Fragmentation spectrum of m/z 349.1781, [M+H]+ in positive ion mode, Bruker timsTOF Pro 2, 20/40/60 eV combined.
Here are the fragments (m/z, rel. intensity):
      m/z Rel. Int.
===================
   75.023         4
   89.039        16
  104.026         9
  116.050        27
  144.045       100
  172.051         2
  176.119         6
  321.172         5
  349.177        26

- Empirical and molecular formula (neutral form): C19H20N6O
- Resolved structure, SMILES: CN(C(=O)c1ccc(-n2ccnn2)cc1)c1cccnc1N1CCCC1
